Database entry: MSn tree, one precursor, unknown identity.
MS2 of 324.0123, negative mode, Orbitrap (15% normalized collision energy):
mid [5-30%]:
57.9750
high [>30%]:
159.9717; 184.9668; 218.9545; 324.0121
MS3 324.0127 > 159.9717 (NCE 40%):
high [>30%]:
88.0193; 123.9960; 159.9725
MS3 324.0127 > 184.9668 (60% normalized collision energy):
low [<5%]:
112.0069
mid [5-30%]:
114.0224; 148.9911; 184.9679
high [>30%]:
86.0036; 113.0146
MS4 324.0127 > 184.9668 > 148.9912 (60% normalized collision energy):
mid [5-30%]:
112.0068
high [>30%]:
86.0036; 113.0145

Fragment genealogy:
C14H12Cl2N3S- -(C8H8N2S)-> C6H4Cl2N-
Ion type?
[M-H]-
Top-ranked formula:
C14H13Cl2N3S
Give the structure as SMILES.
c1ccnc(CCNC(=S)Nc2ccc(Cl)c(Cl)c2)c1
